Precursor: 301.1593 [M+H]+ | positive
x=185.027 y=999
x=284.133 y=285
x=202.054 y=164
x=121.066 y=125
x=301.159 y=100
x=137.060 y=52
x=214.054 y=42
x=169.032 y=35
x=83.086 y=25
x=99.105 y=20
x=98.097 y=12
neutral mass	300.1508
formula	C14H24N2O3S
precursor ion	C14H25N2O3S+
groups	methoxy, primary amine, sulfonamide, benzene ring
smiles	c1cc(OC)cc(C)c1S(=O)(=O)NCC(N)(CC)CC
instrument	Bruker timsTOF Pro 2
collision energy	20 eV
